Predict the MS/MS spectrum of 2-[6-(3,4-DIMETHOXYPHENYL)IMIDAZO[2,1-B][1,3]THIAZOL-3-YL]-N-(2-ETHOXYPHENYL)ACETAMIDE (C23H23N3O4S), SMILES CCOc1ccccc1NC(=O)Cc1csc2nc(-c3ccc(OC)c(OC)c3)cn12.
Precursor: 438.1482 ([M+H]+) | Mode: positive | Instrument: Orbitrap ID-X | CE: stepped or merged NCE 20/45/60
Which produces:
# s (> 30 %)
274.077 [C14H14N2O2S+]	438.148 [C23H24N3O4S+]
# m (5–30 %)
235.053	259.053 [C13H11N2O2S+]	285.033 [C14H9N2O3S+]	301.064 [C15H13N2O3S+]	422.116 [C22H20N3O4S+]
# w (≤ 5 %)
174.091	177.078 [C10H11NO2+]	230.051 [C12H10N2OS+]	257.037 [C13H9N2O2S+]	258.045 [C13H10N2O2S+]
